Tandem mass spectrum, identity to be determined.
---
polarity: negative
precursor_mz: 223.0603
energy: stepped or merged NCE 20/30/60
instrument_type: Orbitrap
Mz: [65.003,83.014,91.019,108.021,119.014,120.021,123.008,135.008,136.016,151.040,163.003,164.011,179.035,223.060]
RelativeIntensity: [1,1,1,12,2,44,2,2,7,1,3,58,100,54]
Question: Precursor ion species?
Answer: [M-H]-
Question: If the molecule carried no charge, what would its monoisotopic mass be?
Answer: 224.0685
Question: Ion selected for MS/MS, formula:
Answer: C11H11O5-
Question: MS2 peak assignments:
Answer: 179.035 C9H7O4-; 164.011 C8H4O4-; 120.021 C7H4O2-
Question: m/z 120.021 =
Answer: C7H4O2-
Question: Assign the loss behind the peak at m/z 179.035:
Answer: C2H4O
Question: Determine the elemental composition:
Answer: C11H12O5
Question: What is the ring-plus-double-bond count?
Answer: 6
Question: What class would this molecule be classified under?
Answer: Organoheterocyclic compounds > Benzopyrans > 2-benzopyrans
Question: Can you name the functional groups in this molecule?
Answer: lactone, phenol, alcohol, methoxy, benzene ring
Question: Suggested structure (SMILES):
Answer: COc1cc(O)c2c(c1)C(O)C(C)OC2=O
